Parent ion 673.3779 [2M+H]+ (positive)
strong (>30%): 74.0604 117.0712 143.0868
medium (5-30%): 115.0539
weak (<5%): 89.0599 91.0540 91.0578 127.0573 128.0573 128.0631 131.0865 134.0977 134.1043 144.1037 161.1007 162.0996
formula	C21H24N2O2
name	3-({bicyclo[4.2.0]octa-1,3,5-trien-7-yl}methyl)-1-(2-phenyloxan-4-yl)urea
smiles	O=C(NCC1Cc2ccccc21)NC1CCOC(c2ccccc2)C1
instrument	Bruker timsTOF Pro 2
collision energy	60 eV
ccs	264.9
